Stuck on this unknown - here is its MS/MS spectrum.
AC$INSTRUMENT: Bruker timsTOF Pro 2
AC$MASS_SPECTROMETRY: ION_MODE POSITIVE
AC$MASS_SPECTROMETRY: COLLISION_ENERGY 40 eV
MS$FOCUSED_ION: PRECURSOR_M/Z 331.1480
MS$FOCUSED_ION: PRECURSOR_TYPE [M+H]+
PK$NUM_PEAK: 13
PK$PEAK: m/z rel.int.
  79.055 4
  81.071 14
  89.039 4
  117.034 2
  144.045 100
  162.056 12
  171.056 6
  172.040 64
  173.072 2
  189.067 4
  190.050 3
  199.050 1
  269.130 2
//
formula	C18H22N2O2S
smiles	c1(=O)[nH]c(C(=O)NC2CCCC(SCC)C2)cc2ccccc12
